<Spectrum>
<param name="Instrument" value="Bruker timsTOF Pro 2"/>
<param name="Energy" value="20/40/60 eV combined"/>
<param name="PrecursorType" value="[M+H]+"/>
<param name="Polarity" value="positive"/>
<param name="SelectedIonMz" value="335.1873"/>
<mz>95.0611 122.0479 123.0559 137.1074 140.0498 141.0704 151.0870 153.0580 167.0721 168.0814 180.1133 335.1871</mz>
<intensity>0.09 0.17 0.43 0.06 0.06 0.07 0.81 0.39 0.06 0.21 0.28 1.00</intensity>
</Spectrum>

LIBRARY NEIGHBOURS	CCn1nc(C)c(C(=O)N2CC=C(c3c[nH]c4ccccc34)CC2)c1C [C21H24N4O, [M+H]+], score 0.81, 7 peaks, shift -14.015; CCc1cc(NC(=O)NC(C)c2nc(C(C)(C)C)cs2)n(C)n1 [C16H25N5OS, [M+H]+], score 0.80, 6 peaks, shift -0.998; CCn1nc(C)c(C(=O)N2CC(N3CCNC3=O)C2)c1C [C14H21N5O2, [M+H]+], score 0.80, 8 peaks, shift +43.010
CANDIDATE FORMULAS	C17H23FN4O2 (-1.4 ppm), C8H25F2N8O2P (-1.8 ppm), C20H22N4O (+2.0 ppm); 32 CHNOPSFCl formulas within 10 ppm
FORMULA	C20H22N4O
FRAGMENTS	180.1133 C9H14N3O+; 168.0814 C12H10N+; 153.0580 C11H7N+; 151.0870 C8H11N2O+; 123.0559 C6H7N2O+
SMILES	CCn1nc(C)c(C(=O)N2CC=C(c3ccc(C#N)cc3)CC2)c1C
